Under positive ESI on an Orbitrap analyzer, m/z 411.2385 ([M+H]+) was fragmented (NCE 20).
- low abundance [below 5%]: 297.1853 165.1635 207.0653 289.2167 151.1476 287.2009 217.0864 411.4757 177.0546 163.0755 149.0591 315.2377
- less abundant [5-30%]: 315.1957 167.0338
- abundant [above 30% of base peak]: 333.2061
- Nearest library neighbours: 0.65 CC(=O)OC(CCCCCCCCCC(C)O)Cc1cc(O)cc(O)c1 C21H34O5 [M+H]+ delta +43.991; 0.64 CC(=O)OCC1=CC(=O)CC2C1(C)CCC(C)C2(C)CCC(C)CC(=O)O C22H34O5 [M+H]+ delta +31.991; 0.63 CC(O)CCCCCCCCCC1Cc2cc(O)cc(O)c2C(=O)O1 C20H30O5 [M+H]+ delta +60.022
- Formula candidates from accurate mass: C23H38O2S2 (-0.2 ppm), C19H34F3N2O2P (+0.5 ppm), C14H32FN8O3P (-1.7 ppm), C22H34O7 (+1.9 ppm), C16H36ClN6O2P (-3.3 ppm); 33 CHNOPSFCl formulas within 5 ppm
- Molecular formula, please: C22H34O7
- Which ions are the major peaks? 333.2061 C20H29O4+; 315.1957 C20H27O3+; 167.0338 C8H7O4+
- Class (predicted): Lipids and lipid-like molecules > Fatty Acyls > Fatty alcohols
- From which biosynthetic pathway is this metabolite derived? Shikimates and Phenylpropanoids; Phenolic acids (C6-C1)
- Which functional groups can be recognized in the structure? carboxylic acid, ester, phenol, alcohol, benzene ring, long alkyl chain
- Substance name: 2-[(2R,12S)-2-acetyloxy-12-hydroxytridecyl]-4,6-dihydroxybenzoic acid
- Output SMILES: CC(=O)OC(CCCCCCCCCC(C)O)Cc1cc(O)cc(O)c1C(=O)O
- Biological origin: Ononis viscosa
